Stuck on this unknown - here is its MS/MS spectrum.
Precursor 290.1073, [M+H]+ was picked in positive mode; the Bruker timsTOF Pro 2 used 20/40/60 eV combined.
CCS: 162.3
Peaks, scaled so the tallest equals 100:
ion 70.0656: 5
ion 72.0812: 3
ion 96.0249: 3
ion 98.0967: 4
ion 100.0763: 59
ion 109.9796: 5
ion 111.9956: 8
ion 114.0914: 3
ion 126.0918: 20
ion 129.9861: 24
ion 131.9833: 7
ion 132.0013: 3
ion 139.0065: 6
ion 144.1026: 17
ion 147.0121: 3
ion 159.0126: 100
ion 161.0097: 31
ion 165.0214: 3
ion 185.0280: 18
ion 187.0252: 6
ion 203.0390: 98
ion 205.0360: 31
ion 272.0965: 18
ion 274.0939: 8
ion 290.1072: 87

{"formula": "C12H17ClFN3O2", "smiles": "OC(CNc1ncc(Cl)cc1F)CN1CCOCC1"}
